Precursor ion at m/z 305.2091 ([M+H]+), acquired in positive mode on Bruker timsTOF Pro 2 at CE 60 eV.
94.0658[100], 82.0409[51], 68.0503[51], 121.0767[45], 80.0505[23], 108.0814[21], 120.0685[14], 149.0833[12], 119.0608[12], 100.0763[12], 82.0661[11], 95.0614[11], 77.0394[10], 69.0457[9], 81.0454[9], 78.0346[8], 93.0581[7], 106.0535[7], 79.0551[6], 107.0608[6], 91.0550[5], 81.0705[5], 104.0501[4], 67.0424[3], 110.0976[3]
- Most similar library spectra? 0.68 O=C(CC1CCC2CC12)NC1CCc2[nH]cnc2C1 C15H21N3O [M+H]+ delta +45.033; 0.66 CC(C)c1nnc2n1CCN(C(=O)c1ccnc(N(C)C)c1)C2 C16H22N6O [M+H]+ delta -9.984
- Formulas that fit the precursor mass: C15H24N6O (+2.2 ppm), C17H30F2S (-5.9 ppm), C10H24F4N6 (+6.5 ppm); 13 CHNOPSFCl formulas within 10 ppm
- Deduce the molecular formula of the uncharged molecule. C15H24N6O
- Fragment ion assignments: 121.0767 C7H9N2+, 94.0658 C6H8N+, 82.0409 C3H4N3+, 80.0505 C5H6N+, 68.0503 C4H6N+
- SMILES: COC1CC(c2ncc[nH]2)N(Cc2cn(C(C)(C)C)nn2)C1
